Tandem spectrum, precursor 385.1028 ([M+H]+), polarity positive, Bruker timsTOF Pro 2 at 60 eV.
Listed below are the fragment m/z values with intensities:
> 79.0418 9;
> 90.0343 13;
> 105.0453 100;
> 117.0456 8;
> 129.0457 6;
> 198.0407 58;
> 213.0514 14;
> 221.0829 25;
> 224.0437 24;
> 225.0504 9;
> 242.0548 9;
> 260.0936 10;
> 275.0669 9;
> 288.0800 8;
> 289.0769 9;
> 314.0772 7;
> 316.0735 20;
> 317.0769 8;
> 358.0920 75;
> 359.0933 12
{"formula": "C18H11F3N6O", "groups": "benzene ring; pyridine; pyrimidine; trifluoromethyl", "name": "2-(pyridin-3-yl)-4-[4-(1H-1,2,4-triazol-1-yl)phenoxy]-6-(trifluoromethyl)pyrimidine", "smiles": "FC(F)(F)c1cc(Oc2ccc(-n3cncn3)cc2)nc(-c2cccnc2)n1"}
